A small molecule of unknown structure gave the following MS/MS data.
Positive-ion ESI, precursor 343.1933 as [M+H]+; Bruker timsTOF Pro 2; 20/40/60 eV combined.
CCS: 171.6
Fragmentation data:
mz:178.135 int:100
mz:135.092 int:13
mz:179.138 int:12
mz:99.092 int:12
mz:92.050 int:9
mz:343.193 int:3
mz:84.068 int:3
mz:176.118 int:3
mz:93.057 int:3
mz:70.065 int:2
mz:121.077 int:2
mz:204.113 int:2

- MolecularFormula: C19H23FN4O
- Name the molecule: N-[2-(3-fluorophenyl)ethyl]-4-[(pyridin-2-yl)methyl]piperazine-1-carboxamide
- SMILES: O=C(NCCc1cccc(F)c1)N1CCN(Cc2ccccn2)CC1
